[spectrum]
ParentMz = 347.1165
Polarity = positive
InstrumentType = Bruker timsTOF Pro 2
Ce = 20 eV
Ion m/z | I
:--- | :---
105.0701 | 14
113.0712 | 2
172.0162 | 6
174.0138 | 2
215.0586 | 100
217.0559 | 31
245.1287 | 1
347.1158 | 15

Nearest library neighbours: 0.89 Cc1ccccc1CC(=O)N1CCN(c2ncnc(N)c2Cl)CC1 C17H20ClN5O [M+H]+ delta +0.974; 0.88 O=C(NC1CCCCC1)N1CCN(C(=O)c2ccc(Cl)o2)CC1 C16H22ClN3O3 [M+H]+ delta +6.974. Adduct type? [M+H]+. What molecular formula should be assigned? C18H19ClN2O3. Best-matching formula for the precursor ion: C18H20ClN2O3+. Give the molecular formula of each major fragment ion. 215.0586 C9H12ClN2O2+; 172.0162 C7H7ClNO2+; 105.0701 C8H9+. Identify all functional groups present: amide, benzene ring, piperazine, furan, aryl chloride. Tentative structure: Cc1ccc(CC(=O)N2CCN(C(=O)c3ccc(Cl)o3)CC2)cc1.
